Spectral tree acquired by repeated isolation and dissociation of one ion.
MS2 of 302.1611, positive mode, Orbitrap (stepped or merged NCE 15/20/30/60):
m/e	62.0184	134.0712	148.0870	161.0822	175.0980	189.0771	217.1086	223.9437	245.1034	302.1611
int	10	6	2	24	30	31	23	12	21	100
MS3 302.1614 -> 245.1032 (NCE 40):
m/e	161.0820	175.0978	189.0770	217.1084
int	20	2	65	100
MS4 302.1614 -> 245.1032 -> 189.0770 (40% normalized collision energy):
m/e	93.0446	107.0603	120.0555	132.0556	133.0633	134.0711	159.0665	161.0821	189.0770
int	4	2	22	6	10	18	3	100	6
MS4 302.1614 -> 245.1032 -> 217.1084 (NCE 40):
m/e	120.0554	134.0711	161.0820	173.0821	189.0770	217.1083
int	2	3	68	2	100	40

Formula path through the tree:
C15H20N5O2+ -(C3H7N)-> C12H13N4O2+ -(C3H4O)-> C9H9N4O+
C15H20N5O2+ -(C3H7N)-> C12H13N4O2+ -(CO)-> C11H13N4O+
adduct: [M+H]+
formula: C15H19N5O2
smiles: Cn1c(N2CCOC(C(=O)NC3CC3)C2)nc2cccnc21
